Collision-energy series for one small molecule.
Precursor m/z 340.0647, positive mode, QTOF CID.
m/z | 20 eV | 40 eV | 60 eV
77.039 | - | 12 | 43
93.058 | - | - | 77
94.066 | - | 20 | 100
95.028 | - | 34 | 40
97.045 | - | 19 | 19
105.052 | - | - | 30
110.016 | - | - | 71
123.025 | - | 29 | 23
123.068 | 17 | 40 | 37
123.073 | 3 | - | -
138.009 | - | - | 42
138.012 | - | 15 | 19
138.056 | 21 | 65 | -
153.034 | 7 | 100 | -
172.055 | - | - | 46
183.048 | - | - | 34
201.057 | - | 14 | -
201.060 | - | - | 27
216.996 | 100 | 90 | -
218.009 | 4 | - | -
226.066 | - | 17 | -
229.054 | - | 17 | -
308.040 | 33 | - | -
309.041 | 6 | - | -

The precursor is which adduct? [M+H]+. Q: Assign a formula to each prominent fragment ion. 308.040 C14H11FNO4S+; 216.996 C8H6FO4S+; 123.068 C7H9NO+; 123.025 C7H4FO+; 110.016 C6H3FO+; 97.045 C6H6F+; 95.028 C6H4F+; 77.039 C6H5+. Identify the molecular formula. C15H14FNO5S. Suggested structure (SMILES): COC(=O)c1ccc(F)cc1S(=O)(=O)Nc1cccc(OC)c1.
